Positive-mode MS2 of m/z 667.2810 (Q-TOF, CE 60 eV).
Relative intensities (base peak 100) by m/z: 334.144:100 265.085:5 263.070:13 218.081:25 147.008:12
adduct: [2M+H]+
formula: C21H19NO3
smiles: Cc1c(-c2ccccc2)oc2c(C(=O)N3CCCC3)cccc2c1=O
name: 3-methyl-2-phenyl-8-(pyrrolidine-1-carbonyl)-4H-chromen-4-one
